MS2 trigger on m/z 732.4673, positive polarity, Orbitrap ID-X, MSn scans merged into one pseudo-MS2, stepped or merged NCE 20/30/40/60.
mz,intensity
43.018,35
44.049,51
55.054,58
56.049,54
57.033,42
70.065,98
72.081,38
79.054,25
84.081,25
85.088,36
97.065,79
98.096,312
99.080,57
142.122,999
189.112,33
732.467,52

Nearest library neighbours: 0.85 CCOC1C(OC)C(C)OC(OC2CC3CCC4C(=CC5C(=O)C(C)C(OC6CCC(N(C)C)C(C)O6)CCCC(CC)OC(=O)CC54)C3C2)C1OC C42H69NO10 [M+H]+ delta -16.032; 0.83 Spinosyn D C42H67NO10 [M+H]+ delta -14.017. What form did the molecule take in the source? [M+H]+. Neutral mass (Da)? 731.4608. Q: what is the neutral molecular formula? C41H65NO10. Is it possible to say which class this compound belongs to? Organic oxygen compounds > Organooxygen compounds. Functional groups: lactone, ketone, methoxy, tertiary amine. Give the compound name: Spinosyn A. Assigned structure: CCC1CCCC(OC2CCC(N(C)C)C(C)O2)C(C)C(=O)C2=CC3C(C=CC4CC(OC5OC(C)C(OC)C(OC)C5OC)CC43)C2CC(=O)O1.
